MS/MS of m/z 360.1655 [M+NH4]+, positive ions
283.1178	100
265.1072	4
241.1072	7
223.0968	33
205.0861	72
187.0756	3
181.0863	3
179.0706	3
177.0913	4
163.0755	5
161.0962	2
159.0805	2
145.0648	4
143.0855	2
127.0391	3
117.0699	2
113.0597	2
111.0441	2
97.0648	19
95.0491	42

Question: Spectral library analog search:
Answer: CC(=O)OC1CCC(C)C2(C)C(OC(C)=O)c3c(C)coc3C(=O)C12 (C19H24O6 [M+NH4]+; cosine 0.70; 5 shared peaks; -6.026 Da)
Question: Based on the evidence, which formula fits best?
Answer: C16H22O8
Question: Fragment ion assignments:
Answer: 283.1178 C14H19O6+; 205.0861 C12H13O3+; 95.0491 C6H7O+
Question: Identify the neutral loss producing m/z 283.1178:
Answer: C2H7NO2
Question: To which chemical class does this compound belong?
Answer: Tricarboxylic acids and derivatives
Question: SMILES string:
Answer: O(C(C)=O)C(C)C(C=CC(O)C(O)C1CC=CC(=O)O1)OC(C)=O
Question: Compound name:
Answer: 6-(1,2-Dihydroxy-5,6-diacetoxy-3-heptenyl)-5,6-dihydro-2H-pyran-2-one
Question: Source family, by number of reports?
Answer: Lamiaceae
Question: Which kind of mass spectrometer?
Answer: Orbitrap ID-X
Question: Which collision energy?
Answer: 15% (normalized)
